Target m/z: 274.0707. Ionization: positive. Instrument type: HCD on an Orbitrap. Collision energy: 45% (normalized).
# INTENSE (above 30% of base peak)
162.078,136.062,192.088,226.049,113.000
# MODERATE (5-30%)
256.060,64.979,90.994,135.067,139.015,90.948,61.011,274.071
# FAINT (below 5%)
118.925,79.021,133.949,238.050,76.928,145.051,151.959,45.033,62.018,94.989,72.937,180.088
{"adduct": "[M+H]+", "formula": "C8H12N5O4P", "fragments": "256.060 C8H11N5O3P+; 226.049 C7H9N5O2P+; 192.088 C8H10N5O+; 162.078 C7H8N5+; 136.062 C5H6N5+; 113.000 CH6O4P+; 90.994 C2H4O2P+; 64.979 H2O2P+", "class": "Organoheterocyclic compounds > Imidazopyrimidines > Purines and purine derivatives", "smiles": "c12ncnc(N)c1ncn2CCOCP(=O)(O)O", "name": "Adefovir"}
